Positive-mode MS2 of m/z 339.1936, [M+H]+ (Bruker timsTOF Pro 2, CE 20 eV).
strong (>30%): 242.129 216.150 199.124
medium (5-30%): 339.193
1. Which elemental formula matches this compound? C18H22N6O
2. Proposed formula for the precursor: C18H23N6O+
3. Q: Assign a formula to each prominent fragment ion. 242.129 C14H16N3O+, 216.150 C13H18N3+, 199.124 C13H15N2+
4. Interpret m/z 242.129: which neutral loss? C4H7N3
5. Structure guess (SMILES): O=C(NCc1cc[nH]n1)NCc1nccn1CCCc1ccccc1
6. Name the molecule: 1-{[1-(3-phenylpropyl)-1H-imidazol-2-yl]methyl}-3-[(1H-pyrazol-3-yl)methyl]urea
